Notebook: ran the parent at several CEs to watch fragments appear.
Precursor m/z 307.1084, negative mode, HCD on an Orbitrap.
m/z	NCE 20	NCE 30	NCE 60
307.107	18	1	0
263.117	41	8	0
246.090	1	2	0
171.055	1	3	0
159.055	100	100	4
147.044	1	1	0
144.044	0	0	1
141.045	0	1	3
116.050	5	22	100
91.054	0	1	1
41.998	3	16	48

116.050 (C8H6N-) becomes the base peak at high energy, while 159.055 (C9H7N2O-) holds that role at low energy.
adduct: [M-H]-
fragments: 263.117 C17H15N2O-, 159.055 C9H7N2O-, 116.050 C8H6N-, 41.998 CNO-
formula: C18H16N2O3
smiles: O=C(NC(Cc1ccccc1)C(=O)O)c1cc2ccccc2[nH]1
